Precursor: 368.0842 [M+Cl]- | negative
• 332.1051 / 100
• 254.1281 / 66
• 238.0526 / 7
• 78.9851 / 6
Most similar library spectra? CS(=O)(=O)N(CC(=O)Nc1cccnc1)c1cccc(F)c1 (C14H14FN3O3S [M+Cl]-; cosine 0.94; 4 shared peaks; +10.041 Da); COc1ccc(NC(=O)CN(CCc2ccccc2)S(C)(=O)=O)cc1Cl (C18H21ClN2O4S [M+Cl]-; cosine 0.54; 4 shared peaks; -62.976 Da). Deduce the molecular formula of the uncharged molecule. C16H19N3O3S. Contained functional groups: amide, aniline nitrogen, sulfonamide, benzene ring, pyridine. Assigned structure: Cc1ccc(C)c(N(CC(=O)Nc2cccnc2)S(C)(=O)=O)c1. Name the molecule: 2-[2,5-dimethyl(methylsulfonyl)anilino]-N-(3-pyridinyl)acetamide. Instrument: Orbitrap ID-X. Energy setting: NCE 15.
